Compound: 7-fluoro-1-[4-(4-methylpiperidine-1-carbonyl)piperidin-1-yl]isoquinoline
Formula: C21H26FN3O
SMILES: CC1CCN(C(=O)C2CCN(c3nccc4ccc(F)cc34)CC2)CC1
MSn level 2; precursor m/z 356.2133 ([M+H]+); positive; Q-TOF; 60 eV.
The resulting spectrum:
ProductMz	100.1123	146.0406	155.0611	163.0666	175.0673	194.1544	201.0828	227.0985
Abund	8	39	7	6	100	7	21	9
label	C6H14N+	C9H5FN+	-	C9H8FN2+	C10H8FN2+	C12H20NO+	C12H10FN2+	C14H12FN2+
